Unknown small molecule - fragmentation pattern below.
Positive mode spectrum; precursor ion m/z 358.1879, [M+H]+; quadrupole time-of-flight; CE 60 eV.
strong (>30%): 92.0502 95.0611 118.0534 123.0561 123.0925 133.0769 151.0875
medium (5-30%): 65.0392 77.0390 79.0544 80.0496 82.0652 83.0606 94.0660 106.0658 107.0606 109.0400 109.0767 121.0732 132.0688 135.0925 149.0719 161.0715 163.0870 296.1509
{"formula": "C18H23N5O3", "smiles": "Cn1cc(C(=O)Nc2ccc(N3CCOCC3)cn2)c(C2CCOC2)n1"}
